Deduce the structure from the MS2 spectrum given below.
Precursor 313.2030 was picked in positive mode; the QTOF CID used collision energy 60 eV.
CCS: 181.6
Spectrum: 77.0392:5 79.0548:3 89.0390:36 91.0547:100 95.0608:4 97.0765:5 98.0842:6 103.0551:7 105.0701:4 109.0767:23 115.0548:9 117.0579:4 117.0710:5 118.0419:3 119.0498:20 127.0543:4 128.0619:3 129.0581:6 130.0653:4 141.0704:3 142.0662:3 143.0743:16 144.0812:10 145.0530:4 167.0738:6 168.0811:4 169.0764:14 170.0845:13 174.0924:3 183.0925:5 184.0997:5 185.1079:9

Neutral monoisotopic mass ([M+H]+): 313.2030 - 1.0073 = 312.1957 Da
20 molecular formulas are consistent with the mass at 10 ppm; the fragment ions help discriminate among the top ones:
C15H25FN4O2 -1.4 ppm, 75%
C18H24N4O +2.3 ppm, 100%
C11H21FN10 +7.2 ppm, 85%
Only C18H24N4O explains m/z 119.0498, assigning it to C8H7O+; C11H21FN10 does not.
Scoring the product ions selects C18H24N4O (mass error +2.3 ppm, RDBE 9).
Explained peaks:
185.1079 C12H13N2+, loss of C6H12N2O
170.0845 C11H10N2+, loss of C7H15N2O
169.0764 C11H9N2+, loss of C7H16N2O
144.0812 C10H10N+, loss of C8H15N3O
143.0743 C10H9N+, loss of C8H16N3O
119.0498 C8H7O+, loss of C10H18N4
109.0767 C6H9N2+, loss of C12H16N2O
91.0547 C7H7+, loss of C11H18N4O; benzyl/tropylium
89.0390 C7H5+, loss of C11H20N4O
Fragment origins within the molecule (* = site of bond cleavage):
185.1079 *c1cccc(Cn2nc(C)cc2C)c1
119.0498 *Cc1cccc(C(*)=O)c1
109.0767 *Cn1nc(C)cc1C
91.0547 *Cc1cccc(*)c1
Match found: C18H24N4O / c1cc(Cn2nc(C)cc2C)cc(C(=O)N2CCNC(C)C2)c1
